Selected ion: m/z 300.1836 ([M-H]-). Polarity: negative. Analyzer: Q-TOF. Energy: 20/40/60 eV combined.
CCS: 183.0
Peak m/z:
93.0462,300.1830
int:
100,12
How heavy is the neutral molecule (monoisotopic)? 301.1903
Possible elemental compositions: C16H23N5O (+2.0 ppm), C14H28N3O2P (-3.4 ppm), C16H31NS2 (+3.6 ppm), C15H27NO5 (+6.5 ppm), C13H27N5OS (-9.1 ppm); 10 CHNOPSFCl formulas within 10 ppm
What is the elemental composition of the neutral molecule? C16H23N5O
Identify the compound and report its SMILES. Cc1nn(C(C)(C)C)cc1C(C)NC(=O)Nc1cccnc1
